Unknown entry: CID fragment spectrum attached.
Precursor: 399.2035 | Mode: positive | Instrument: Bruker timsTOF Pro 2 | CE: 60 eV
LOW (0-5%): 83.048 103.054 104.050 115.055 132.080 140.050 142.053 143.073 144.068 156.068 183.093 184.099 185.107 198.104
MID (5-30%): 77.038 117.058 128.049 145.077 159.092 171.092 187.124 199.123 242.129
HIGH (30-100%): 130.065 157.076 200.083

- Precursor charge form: [M+H]+
- Which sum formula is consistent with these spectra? C21H26N4O4
- Resolved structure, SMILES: c1cccc(-n2cc(CNC(=O)N3CC4COCC4(C(=O)O)C3)c(C(C)C)n2)c1
